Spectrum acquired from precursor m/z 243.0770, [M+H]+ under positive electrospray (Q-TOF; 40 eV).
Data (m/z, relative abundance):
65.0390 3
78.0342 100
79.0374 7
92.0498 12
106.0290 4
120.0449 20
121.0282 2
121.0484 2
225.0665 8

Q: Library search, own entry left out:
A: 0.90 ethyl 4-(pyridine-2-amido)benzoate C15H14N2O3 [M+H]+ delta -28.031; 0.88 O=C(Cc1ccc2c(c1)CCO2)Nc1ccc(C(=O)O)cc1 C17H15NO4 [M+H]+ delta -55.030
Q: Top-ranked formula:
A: C13H10N2O3
Q: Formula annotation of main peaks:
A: 120.0449 C7H6NO+; 92.0498 C6H6N+; 78.0342 C5H4N+
Q: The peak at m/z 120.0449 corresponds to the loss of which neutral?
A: C6H5NO2
Q: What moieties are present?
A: carboxylic acid, amide, benzene ring, pyridine
Q: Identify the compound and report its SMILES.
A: O=C(O)c1ccc(NC(=O)c2ccccn2)cc1
Q: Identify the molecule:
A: 4-(pyridine-2-amido)benzoic acid
